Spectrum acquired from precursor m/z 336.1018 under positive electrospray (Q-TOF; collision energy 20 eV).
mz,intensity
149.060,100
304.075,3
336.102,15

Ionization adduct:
[M+H]+
Candidate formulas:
C15H17N3O4S (+1.6 ppm), C9H20Cl2FN5O3 (+5.4 ppm), C17H15F2NO4 (-7.1 ppm), C14H20F2NO2PS (+7.4 ppm), C12H18F5NO2S (-9.9 ppm); 75 CHNOPSFCl formulas within 10 ppm
What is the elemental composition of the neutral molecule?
C15H17N3O4S
Precursor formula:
C15H18N3O4S+
Structure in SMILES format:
COC(=O)CCc1nnc(NCc2ccc3c(c2)OCCO3)s1
